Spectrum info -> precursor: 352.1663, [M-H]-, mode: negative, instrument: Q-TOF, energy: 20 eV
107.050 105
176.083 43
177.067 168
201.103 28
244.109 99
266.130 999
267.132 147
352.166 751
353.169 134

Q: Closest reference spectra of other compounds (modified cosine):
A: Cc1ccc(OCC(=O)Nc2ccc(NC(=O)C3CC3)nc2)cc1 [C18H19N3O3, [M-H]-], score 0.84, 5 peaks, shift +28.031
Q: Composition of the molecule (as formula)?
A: C20H23N3O3
Q: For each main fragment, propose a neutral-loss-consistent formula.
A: 266.130 C16H16N3O-; 177.067 C9H9N2O2-; 107.050 C7H7O-
Q: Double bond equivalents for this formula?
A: 11
Q: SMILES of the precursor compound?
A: CCC(Oc1ccccc1C)C(=O)Nc1ccc(NC(=O)C2CC2)nc1
